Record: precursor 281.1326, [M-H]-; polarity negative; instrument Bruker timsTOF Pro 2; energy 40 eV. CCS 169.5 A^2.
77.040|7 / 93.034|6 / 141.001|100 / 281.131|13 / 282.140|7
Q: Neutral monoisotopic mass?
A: 282.1402
Q: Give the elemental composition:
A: C14H22N2O2S
Q: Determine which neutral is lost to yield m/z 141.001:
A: C8H16N2
Q: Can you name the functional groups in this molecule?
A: primary amine, sulfonamide, benzene ring
Q: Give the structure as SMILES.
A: C1CCCCC(N)(CNS(=O)(=O)c2ccccc2)C1
